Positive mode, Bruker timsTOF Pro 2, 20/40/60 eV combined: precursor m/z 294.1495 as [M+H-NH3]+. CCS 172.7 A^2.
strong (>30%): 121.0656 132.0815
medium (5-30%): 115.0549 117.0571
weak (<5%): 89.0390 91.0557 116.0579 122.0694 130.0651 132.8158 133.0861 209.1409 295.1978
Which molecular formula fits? C19H22N2O2. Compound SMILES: COc1ccc(CCC(=O)NC2Cc3ccccc3C2N)cc1. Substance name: N-[(1R,2R)-1-amino-2,3-dihydro-1H-inden-2-yl]-3-(4-methoxyphenyl)propanamide.
